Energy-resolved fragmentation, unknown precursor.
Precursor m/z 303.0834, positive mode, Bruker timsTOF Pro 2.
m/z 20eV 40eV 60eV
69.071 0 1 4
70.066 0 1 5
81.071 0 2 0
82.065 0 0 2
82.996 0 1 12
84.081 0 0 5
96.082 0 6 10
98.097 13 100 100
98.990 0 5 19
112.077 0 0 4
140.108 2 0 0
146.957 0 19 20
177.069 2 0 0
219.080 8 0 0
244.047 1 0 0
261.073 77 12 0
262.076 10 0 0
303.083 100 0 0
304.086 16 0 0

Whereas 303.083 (C12H19N2O3S2+) is the most intense fragment under gentle conditions, 98.097 (C6H12N+) prevails under harsh ones.
1. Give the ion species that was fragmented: [M+H]+
2. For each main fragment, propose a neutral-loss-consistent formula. 261.073 C10H17N2O2S2+; 146.957 C4H3O2S2+; 98.097 C6H12N+; 96.082 C6H10N+; 82.996 C4H3S+
3. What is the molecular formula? C12H18N2O3S2
4. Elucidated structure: CC(=O)N1CCC(CNS(=O)(=O)c2cccs2)CC1
